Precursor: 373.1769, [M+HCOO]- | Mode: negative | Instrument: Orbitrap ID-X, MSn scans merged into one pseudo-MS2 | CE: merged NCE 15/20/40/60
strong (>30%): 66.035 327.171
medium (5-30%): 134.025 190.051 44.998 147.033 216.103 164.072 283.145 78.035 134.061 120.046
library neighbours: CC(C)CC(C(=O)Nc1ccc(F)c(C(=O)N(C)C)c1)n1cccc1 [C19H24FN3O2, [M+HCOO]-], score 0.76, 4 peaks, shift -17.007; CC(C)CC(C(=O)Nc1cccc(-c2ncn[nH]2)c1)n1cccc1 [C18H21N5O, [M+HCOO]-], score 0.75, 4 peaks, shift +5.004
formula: C19H24N2O3
fragments: 327.171 C19H23N2O3-; 283.145 C17H19N2O2-; 216.103 C13H14NO2-; 190.051 C10H8NO3-; 164.072 C9H10NO2-; 147.033 C8H5NO2-; 134.025 C7H4NO2-; 66.035 C4H4N-
name: N-(3,4-dihydro-2H-1,5-benzodioxepin-7-yl)-4-methyl-2-(1H-pyrrol-1-yl)pentanamide
smiles: CC(C)CC(C(=O)Nc1ccc2c(c1)OCCCO2)n1cccc1
